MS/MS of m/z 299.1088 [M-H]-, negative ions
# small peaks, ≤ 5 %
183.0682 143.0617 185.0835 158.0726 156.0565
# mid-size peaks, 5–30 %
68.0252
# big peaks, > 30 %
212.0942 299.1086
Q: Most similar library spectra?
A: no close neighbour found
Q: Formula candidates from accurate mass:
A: C14H16N6S (+1.2 ppm), C10H21FN2O5S (+1.9 ppm), C13H20F4OS (-3.4 ppm), C14H13FN6O (+8.6 ppm); 40 CHNOPSFCl formulas within 10 ppm
Q: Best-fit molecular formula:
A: C14H16N6S
Q: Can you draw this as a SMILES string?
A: CCc1nsc(NCc2cccc(Cn3cncn3)c2)n1
Q: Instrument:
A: Bruker timsTOF Pro 2
Q: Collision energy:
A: stepped 20/40/60 eV
Q: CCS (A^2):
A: 177.1
